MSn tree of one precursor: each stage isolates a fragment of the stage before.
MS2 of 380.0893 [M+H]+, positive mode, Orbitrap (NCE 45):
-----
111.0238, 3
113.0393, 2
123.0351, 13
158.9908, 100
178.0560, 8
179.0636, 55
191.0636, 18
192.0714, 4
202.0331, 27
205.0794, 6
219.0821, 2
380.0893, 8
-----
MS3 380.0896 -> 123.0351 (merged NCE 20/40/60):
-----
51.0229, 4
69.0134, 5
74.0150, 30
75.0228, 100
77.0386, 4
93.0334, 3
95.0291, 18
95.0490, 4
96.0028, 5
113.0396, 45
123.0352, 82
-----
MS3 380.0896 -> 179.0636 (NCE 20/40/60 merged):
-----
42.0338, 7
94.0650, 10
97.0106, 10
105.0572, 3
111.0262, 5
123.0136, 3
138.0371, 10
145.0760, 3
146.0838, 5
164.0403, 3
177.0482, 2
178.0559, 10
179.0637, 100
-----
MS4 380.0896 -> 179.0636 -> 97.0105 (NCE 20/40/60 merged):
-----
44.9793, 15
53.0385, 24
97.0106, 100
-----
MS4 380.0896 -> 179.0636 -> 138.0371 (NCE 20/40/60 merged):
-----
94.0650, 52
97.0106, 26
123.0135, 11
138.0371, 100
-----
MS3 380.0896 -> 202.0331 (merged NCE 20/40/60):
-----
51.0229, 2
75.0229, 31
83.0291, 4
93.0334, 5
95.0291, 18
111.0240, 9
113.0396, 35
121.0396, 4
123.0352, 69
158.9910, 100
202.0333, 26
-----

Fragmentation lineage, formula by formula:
C17H19FN3O2S2+ -(C8H8FNO2S)-> C9H11N2S+ -(C4H6N2)-> C5H5S+
C17H19FN3O2S2+ -(C8H8FNO2S)-> C9H11N2S+ -(C2H3N)-> C7H8NS+
C17H19FN3O2S2+ -(C9H10N2S)-> C8H9FNO2S+
formula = C17H18FN3O2S2
smiles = Cc1nn(CCNS(=O)(=O)c2ccccc2F)c(C)c1-c1cccs1
